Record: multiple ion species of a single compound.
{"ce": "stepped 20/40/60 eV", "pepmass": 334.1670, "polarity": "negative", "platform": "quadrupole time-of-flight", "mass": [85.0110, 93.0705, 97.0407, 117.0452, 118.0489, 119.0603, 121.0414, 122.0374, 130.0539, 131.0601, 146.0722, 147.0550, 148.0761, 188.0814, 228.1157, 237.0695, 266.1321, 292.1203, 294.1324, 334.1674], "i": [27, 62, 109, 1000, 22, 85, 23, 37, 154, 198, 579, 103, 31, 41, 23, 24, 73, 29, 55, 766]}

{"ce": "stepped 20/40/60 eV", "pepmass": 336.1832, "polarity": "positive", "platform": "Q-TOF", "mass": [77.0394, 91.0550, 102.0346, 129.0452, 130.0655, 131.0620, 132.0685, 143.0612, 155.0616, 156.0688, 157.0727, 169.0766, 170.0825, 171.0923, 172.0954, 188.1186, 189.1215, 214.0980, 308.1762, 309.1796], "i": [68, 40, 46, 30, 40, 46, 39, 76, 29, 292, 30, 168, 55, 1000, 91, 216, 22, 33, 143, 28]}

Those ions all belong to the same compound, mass 335.1743 from 334.1670 as [M-H]-, 335.1759 from 336.1832 as [M+H]+.
Formula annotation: C19H21N5O
Label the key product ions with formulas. from the [M+H]+ precursor, 308.1762 C19H22N3O+, 188.1186 C11H14N3+, 171.0923 C11H11N2+, 169.0766 C11H9N2+, 156.0688 C10H8N2+
Inferred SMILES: C#CCCC1(CCC(=O)NCc2nc3ccccc3n2C2CC2)N=N1
